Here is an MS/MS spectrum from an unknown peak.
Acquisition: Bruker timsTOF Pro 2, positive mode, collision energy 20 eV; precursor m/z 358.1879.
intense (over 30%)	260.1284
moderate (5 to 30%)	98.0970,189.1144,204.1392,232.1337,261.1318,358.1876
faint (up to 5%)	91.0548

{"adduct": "[M+H]+", "neutral_mass": "357.1801", "precursor_ion": "C18H24N5O3+", "diagnostic_ions": "91.0548 = benzyl/tropylium", "formula": "C18H23N5O3", "smiles": "C(OC1CCCCN(CC(=O)Nc2nncn2C)C1=O)c1ccccc1"}
